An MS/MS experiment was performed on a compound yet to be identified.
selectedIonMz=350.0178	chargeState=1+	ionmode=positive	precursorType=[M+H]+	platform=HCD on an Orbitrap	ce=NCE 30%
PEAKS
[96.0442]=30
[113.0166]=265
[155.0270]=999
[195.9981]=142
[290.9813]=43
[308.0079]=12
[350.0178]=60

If [M+H]+ is correct, the neutral compound is 350.0178 - 1.0073 = 349.0105 Da.
Formula: C15H12ClN3OS2, -1.5 ppm, RDBE 11 (one of 62 candidates at 5 ppm).
Explained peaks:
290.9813 C13H8ClN2S2+, loss of C2H5NO
195.9981 C9H7ClNS+, loss of C6H6N2OS
155.0270 C6H7N2OS+, loss of C9H6ClNS
113.0166 C4H5N2S+, loss of C11H8ClNOS
Which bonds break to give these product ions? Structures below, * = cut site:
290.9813 *c1nc(CSc2ccnc3cc(Cl)ccc23)cs1
195.9981 *Sc1ccnc2cc(Cl)ccc12
155.0270 *Cc1csc(NC(C)=O)n1
113.0166 *Cc1csc(N*)n1
The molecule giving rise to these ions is C(Sc1ccnc2cc(Cl)ccc12)c1csc(NC(C)=O)n1 (C15H12ClN3OS2).
